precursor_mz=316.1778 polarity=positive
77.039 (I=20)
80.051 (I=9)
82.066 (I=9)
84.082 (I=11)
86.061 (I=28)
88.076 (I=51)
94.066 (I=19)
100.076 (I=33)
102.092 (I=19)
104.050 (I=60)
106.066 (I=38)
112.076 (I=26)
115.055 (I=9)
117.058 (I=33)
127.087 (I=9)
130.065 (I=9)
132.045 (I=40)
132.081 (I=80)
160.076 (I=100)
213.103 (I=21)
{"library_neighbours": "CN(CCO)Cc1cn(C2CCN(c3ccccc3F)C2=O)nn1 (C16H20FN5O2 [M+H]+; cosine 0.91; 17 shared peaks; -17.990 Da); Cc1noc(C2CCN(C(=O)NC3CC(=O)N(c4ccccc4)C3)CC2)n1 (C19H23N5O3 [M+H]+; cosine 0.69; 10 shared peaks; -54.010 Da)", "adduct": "[M+H]+", "formula": "C16H21N5O2", "fragments": "160.076 C10H10NO+; 132.081 C9H10N+; 132.045 C8H6NO+; 104.050 C7H6N+; 88.076 C4H10NO+", "groups": "lactam; alcohol; tertiary amine; benzene ring", "smiles": "CN(CCO)Cc1cn(C2CCN(c3ccccc3)C2=O)nn1", "instrument": "Bruker timsTOF Pro 2", "collision_energy": "40 eV", "ccs": "178.6"}
